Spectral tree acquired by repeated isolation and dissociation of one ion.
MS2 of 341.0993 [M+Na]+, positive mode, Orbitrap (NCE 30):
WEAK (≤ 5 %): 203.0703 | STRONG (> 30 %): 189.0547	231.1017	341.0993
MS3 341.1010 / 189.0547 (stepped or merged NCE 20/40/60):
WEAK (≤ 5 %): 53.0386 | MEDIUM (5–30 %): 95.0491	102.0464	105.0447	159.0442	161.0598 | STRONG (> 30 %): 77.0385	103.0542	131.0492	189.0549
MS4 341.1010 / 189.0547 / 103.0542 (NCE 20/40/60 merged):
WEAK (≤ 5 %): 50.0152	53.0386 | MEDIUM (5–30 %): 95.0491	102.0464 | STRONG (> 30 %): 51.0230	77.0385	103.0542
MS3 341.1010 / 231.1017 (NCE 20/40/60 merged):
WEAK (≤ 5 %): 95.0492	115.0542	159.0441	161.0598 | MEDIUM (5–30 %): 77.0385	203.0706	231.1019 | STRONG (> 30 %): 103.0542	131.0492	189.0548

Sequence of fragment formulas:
C17H18NaO6+, minus C6H9NaO3 gives C11H9O3+, minus C3H2O3 gives C8H7+
C17H18NaO6+, minus C3H3NaO3 gives C14H15O3+
Formula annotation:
C17H18O6
SMILES:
COc1ccc2ccc(=O)oc2c1C(OC(C)=O)C(=O)C(C)C
Compound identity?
Hainanmurpanin
